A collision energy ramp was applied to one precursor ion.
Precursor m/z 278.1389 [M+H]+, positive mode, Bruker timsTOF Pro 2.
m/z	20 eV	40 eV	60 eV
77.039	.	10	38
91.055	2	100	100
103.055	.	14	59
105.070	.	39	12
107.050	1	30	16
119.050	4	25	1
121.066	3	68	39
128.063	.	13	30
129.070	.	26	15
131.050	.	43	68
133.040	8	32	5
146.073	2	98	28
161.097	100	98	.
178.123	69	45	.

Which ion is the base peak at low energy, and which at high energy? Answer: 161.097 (C11H13O+) and 91.055 (C7H7+), respectively.
Determine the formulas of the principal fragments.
178.123 C11H16NO+, 161.097 C11H13O+, 146.073 C10H10O+, 131.050 C9H7O+, 129.070 C10H9+, 128.063 C10H8+, 121.066 C8H9O+, 119.050 C8H7O+
Molecular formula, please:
C15H19NO4
Best-matching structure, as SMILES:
COc1ccccc1C1(CNC(=O)C(C)C(=O)O)CC1
